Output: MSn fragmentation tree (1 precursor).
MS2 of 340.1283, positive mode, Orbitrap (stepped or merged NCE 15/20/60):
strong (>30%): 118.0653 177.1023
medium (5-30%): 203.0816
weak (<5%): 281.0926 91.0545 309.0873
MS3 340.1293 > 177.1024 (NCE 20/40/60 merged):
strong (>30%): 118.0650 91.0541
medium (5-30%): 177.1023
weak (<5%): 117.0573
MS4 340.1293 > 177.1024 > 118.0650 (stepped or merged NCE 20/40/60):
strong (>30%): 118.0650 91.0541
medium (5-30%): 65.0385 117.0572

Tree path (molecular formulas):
C18H18N3O4+ -(C8H5NO3)-> C10H13N2O+ -(C2H5NO)-> C8H8N+
What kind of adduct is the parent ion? [M+H]+. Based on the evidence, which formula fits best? C18H17N3O4. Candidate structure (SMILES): CNC(=O)C1Cc2ccccc2N1C(=O)Nc1ccc2c(c1)OCO2.
